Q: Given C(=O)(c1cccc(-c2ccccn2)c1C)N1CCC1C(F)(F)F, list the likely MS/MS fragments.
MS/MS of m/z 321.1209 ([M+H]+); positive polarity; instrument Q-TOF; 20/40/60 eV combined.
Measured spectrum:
{74.004; 194 / 89.020; 34 / 109.026; 70 / 124.001; 77 / 152.032; 50 / 166.065; 26 / 167.074; 304 / 168.081; 237 / 170.096; 40 / 181.088; 28 / 182.096; 25 / 196.076; 281 / 321.121; 999}
